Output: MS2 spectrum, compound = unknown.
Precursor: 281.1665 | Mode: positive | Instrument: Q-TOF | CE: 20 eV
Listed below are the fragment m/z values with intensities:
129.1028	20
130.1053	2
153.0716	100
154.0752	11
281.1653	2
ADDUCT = [M+H]+
FORMULA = C15H21FN2O2
SMILES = O=C(NC1CCCC1)NC(C)c1ccc(OC)c(F)c1
